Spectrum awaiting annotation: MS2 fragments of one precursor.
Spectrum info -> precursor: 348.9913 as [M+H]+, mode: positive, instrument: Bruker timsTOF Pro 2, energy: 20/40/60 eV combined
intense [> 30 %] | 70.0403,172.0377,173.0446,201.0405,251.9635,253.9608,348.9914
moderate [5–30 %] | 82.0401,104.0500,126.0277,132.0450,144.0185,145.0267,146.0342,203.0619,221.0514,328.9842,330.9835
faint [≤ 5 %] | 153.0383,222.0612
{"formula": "C11H8BrF3N4O", "smiles": "O=C(Cn1ccnn1)Nc1ccc(Br)c(C(F)(F)F)c1", "name": "N-[4-bromo-3-(trifluoromethyl)phenyl]-2-(1H-1,2,3-triazol-1-yl)acetamide"}
